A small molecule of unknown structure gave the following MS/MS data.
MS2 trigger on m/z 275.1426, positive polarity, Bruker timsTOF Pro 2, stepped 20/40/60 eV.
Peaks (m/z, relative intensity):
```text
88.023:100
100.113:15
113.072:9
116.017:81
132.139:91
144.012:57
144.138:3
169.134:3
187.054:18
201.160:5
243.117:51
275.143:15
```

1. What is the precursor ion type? [M+H]+
2. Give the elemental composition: C12H22N2O3S
3. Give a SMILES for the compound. COCCN(CC(C)C)C(=O)CN1CSCC1=O
